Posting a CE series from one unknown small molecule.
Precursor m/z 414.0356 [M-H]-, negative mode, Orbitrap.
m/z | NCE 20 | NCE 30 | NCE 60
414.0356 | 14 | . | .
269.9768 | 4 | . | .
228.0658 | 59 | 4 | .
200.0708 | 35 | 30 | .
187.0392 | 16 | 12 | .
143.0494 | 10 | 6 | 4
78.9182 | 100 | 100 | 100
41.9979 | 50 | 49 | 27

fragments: 228.0658 C13H10NO3-; 200.0708 C12H10NO2-; 78.9182 Br-; 41.9979 CNO-
formula: C20H18BrNO4
smiles: COc1ccc(Br)c(C(=O)NCC(O)c2ccc(-c3ccco3)cc2)c1
